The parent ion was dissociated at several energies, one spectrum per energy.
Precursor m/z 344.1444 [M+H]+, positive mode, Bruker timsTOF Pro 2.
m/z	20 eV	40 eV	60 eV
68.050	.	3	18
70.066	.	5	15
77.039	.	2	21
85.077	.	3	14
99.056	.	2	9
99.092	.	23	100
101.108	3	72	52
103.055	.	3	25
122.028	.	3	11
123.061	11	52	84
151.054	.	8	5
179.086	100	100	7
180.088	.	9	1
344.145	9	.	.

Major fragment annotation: 123.061 C8H8F+, 122.028 C3H8NO2S+, 103.055 C8H7+, 101.108 C5H13N2+, 99.092 C5H11N2+, 85.077 C4H9N2+, 70.066 C4H8N+, 68.050 C4H6N+
Top-ranked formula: C15H22FN3O3S
Which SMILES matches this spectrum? Cc1ccc(CNC(=O)N2CCCN(S(C)(=O)=O)CC2)cc1F
